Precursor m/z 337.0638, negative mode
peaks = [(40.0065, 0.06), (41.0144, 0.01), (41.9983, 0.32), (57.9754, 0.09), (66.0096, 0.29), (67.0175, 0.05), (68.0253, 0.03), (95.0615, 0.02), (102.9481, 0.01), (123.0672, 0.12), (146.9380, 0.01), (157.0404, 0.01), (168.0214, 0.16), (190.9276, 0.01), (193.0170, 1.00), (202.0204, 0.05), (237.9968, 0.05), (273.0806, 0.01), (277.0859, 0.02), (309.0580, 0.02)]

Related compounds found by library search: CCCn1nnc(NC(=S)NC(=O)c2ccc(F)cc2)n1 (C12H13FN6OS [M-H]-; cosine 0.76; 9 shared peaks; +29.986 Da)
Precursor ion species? [M-H]-
Formula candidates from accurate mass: C19H7FN6 (-1.6 ppm), C13H15ClN6OS (-1.7 ppm), C15H16Cl2N4O (+2.8 ppm); 55 CHNOPSFCl formulas within 5 ppm
Formula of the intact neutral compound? C13H15ClN6OS
Give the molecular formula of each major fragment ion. 168.0214 C8H7ClNO-, 66.0096 C2N3-, 41.9983 CNO-
Structure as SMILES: CCCn1nnc(NC(=S)NC(=O)c2ccc(C)cc2Cl)n1
Name: 2-chloro-4-methyl-N-[(2-propyl-2H-tetrazol-5-yl)carbamothioyl]benzamide
Which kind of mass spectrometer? Orbitrap ID-X, MSn scans merged into one pseudo-MS2
Collision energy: merged NCE 15/20/40/60
